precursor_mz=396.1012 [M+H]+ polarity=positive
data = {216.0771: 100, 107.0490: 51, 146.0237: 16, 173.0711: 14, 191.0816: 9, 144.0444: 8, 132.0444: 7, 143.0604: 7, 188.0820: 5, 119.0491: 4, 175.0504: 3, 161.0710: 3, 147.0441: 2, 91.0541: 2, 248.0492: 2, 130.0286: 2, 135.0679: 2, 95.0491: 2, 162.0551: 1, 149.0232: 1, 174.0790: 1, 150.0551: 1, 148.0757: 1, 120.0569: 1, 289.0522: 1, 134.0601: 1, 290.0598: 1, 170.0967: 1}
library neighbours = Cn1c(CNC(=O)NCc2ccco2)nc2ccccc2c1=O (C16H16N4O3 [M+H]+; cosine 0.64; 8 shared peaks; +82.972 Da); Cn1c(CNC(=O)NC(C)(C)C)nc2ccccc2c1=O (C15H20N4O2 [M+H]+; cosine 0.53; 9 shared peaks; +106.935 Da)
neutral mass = 395.0940
formula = C20H17N3O4S
fragments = 191.0816 C10H11N2O2+, 175.0504 C9H7N2O2+, 173.0711 C10H9N2O+, 144.0444 C9H6NO+, 143.0604 C9H7N2+, 132.0444 C8H6NO+, 119.0491 C8H7O+, 107.0490 C7H7O+
instrument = Orbitrap ID-X
collision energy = NCE 60%
